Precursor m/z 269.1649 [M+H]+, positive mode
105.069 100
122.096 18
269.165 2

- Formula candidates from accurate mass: C17H20N2O (+0.2 ppm), C9H22ClFN6 (-0.8 ppm), C7H18F2N8O (+1.7 ppm), C14H21FN2O2 (-4.0 ppm); 5 CHNOPSFCl formulas within 5 ppm
- Molecular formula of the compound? C17H20N2O
- Which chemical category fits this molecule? Benzene and substituted derivatives
- Structural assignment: O=C(NCCc1ccccc1)NCCc1ccccc1
- Identified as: 1,3-Diphenethylurea
- Which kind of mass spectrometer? Orbitrap ID-X
- Energy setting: NCE 30%
